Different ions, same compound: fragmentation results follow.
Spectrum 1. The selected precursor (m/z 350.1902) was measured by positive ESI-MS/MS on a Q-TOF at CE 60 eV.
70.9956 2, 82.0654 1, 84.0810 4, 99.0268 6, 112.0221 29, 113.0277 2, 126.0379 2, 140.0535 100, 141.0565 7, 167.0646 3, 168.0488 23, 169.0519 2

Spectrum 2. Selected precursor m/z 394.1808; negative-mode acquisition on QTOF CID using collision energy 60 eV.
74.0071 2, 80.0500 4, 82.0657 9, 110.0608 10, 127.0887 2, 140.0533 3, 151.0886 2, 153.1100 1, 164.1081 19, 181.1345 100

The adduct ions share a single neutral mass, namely 349.1829 from 350.1902 as [M+H]+, 349.1826 from 394.1808 as [M+HCOO]-.
Q: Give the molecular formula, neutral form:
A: C18H27N3O2S
Q: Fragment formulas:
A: from the [M+HCOO]- precursor, 181.1345 C10H17N2O-; 164.1081 C10H14NO-; 110.0608 C6H8NO-; 82.0657 C5H8N-; 80.0500 C5H6N-
Q: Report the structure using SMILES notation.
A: Cc1nc(CCCC(=O)NC2(C(=O)NCC3CC3)CCCC2)cs1
